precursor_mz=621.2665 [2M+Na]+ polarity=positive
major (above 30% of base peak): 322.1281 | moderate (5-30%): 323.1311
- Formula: C15H17N5O2
- MS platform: Bruker timsTOF Pro 2
- CE: 60 eV
- CCS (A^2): 250.0
